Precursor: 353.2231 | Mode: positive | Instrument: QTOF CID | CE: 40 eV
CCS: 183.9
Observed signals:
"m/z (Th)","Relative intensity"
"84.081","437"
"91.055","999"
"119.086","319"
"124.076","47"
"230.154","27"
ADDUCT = [M+H]+
FORMULA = C22H28N2O2
FRAGMENTS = 124.076 C7H10NO+, 119.086 C9H11+, 91.055 C7H7+, 84.081 C5H10N+
DIAGNOSTIC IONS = 91.055 = benzyl/tropylium, 84.081 = tetrahydropyridinium (piperidine type)
RDBE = 10
GROUPS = amide, methoxy, aniline nitrogen, benzene ring, piperidine
SMILES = CCC(C(=O)N1CCC(Nc2cccc(OC)c2)CC1)c1ccccc1
